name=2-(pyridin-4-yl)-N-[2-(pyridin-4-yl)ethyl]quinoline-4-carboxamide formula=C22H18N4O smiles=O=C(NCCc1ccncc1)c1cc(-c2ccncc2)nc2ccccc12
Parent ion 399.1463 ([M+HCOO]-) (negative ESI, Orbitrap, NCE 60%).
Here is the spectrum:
low abundance, <5% | 249.066
less abundant, 5-30% | 41.998 [CNO-]; 44.998; 223.087
abundant, >30% | 92.050 [C6H6N-]; 204.068; 205.076 [C14H9N2-]
